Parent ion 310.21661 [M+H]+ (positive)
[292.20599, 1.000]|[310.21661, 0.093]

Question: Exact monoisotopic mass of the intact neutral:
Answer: 309.2093
Question: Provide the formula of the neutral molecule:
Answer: C21H27NO
Question: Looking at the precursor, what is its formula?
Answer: C21H28NO+
Question: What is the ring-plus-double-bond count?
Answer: 9
Question: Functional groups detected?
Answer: alcohol; secondary amine; benzene ring; pyrrolidine
Question: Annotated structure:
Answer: Cc1cc(C)cc(C(O)(c2cc(C)cc(C)c2)C2CCCN2)c1
Question: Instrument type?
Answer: Orbitrap ID-X
Question: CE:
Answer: NCE 15%
